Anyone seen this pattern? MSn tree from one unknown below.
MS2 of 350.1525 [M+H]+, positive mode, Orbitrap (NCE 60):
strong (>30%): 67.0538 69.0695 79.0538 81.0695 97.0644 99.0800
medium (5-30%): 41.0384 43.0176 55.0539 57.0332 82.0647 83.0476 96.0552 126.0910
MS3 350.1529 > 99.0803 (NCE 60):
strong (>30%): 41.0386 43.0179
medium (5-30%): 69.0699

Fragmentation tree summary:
C17H24N3O3S+ -(C11H13N3O2S)-> C6H11O+
formula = C17H23N3O3S
smiles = O=S(=O)(Nc1cnn(CC2CCOCC2)c1)c1cc(C)ccc1C
